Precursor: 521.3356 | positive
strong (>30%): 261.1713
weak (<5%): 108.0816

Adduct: [2M+H]+
Formula: C14H20N4O
Smiles: Cc1ncccc1CN1CCC2C(C1)NC(=O)N2C
Instrument: Bruker timsTOF Pro 2
Collision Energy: 20 eV
Ccs: 214.0
